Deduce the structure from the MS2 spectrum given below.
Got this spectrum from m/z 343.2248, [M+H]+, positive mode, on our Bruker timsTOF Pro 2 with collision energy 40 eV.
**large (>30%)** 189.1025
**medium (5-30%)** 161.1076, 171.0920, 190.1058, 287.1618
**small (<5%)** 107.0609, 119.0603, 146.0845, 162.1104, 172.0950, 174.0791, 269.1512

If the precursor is [M+H]+, then M = 343.2248 - 1.0073 = 342.2175 Da.
Tolerance 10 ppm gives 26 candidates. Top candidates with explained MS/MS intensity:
C10H28ClFN10 +1.2 ppm, 67%
C18H26N6O +2.1 ppm, 91%
C18H31FN2OS +10.0 ppm, 19%
Final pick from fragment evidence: C18H26N6O, at +2.1 ppm, RDBE 9.
Candidate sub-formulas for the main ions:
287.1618 C14H19N6O+, loss of butene (C4H8)
189.1025 C11H13N2O+, loss of C7H14N4
171.0920 C11H11N2+, loss of C7H16N4O
161.1076 C10H13N2+, loss of C8H14N4O
Structural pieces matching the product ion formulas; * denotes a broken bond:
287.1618 *n1ncnc1CNC(=O)C1CN(c2ccccn2)CC1C
189.1025 *C(=O)C1CN(c2ccccn2)CC1C
161.1076 *C1CN(c2ccccn2)CC1C
Our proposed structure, CC1CN(c2ccccn2)CC1C(=O)NCc1ncnn1C(C)(C)C, matches the formula C18H26N6O.
